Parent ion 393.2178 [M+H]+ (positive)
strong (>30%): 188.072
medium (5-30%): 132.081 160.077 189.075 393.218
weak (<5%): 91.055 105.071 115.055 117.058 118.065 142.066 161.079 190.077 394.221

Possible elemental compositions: C17H34ClN4O2P (-0.7 ppm), C24H28N2O3 (+1.4 ppm), C20H32F3O2P (+3.4 ppm), C29H28O (-8.9 ppm); 64 CHNOPSFCl formulas within 10 ppm. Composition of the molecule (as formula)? C24H28N2O3. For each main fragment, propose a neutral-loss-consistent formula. 188.072 C11H10NO2+; 160.077 C10H10NO+; 132.081 C9H10N+; 117.058 C8H7N+. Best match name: 1-methyl-N-{[4-(2-methylphenyl)oxan-4-yl]methyl}-2-oxo-1,2,3,4-tetrahydroquinoline-6-carboxamide. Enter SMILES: Cc1ccccc1C1(CNC(=O)c2ccc3c(c2)CCC(=O)N3C)CCOCC1. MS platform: Bruker timsTOF Pro 2. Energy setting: stepped 20/40/60 eV. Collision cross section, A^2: 201.3.
